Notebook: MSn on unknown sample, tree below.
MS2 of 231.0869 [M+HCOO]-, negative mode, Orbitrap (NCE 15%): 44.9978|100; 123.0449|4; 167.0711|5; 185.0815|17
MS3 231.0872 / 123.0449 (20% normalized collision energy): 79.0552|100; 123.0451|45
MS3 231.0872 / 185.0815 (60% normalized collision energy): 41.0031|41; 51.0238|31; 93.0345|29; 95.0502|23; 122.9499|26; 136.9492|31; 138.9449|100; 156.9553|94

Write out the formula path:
C10H15O6-, minus C3H8O4 gives C7H7O2-
C10H15O6-, minus CH2O2 gives C9H13O4-
{"formula": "C9H14O4", "class": "Furanones", "smiles": "CC(O)CC1=CC(C(C)O)OC1=O"}
